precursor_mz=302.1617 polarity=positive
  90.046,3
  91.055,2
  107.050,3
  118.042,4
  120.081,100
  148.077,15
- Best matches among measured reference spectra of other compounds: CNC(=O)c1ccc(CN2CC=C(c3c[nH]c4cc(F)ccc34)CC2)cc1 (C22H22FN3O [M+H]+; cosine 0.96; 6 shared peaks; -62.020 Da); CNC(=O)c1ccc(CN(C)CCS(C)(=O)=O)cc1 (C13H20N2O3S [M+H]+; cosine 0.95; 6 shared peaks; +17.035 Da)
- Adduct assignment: [M+H]+
- Formula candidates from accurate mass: C15H19N5O2 (+1.8 ppm), C14H24ClN3O2 (-4.3 ppm), C10H20ClN9 (+4.7 ppm); 23 CHNOPSFCl formulas within 10 ppm
- Neutral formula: C15H19N5O2
- Enter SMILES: CCCc1nc(C(N)=O)nn1Cc1ccc(C(=O)NC)cc1
- Instrument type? Bruker timsTOF Pro 2
- Collision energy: 40 eV
- Collision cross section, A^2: 178.6
